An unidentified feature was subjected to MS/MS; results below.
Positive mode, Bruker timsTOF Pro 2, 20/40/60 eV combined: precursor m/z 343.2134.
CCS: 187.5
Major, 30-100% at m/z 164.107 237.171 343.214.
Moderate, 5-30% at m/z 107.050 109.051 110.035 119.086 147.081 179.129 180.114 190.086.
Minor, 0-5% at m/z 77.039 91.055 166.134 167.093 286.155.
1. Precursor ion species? [M+H]+
2. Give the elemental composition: C19H26N4O2
3. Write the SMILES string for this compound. N(C(=O)N1Cc2ccccc2OCC1C)c1ccn(CCC(C)C)n1
